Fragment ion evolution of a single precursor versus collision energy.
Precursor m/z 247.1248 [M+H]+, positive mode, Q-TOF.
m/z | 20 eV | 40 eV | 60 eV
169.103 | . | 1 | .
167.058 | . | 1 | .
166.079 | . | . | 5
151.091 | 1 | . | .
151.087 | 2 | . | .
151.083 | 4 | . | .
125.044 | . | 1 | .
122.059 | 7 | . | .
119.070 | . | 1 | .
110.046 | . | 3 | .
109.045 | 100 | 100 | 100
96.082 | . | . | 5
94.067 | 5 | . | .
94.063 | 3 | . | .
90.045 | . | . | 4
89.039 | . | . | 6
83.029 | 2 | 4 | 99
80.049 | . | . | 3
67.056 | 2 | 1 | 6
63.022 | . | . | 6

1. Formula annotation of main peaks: 109.045 C7H6F+
2. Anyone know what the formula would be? C14H15FN2O
3. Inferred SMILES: N#CC1(C(=O)NCc2ccc(F)cc2)CCCC1
